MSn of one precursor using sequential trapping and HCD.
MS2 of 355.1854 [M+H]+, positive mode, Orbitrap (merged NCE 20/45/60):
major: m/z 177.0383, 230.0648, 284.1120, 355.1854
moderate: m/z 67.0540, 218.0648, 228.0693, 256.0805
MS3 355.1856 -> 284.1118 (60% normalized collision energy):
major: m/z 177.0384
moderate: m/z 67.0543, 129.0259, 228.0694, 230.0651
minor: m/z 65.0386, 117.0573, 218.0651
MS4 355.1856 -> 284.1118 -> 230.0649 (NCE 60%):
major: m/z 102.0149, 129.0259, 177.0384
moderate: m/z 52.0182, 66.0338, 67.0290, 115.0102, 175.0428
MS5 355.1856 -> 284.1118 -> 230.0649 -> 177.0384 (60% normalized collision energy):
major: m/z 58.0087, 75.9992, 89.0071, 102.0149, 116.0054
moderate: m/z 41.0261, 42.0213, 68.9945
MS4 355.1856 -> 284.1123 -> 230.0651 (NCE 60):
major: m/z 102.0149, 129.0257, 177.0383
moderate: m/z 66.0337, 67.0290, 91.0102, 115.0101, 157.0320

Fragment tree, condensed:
C16H22F3N6+ -(C4H9N)-> C12H13F3N5+ -(C4H6)-> C8H7F3N5+ -(C3H3N)-> C5H4F3N4+
Formula	C16H21F3N6
Smiles	C1C(N2CCCC2)CCCN1c1cc(C)nc2nc(C(F)(F)F)nn12
